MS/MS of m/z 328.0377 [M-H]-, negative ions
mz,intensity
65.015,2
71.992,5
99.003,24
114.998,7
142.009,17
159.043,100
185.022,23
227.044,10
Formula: C13H10F3N3O2S. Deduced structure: NC(=O)c1csc(NC(=O)Cc2cccc(C(F)(F)F)c2)n1. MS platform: Bruker timsTOF Pro 2. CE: 40 eV. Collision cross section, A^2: 172.8.
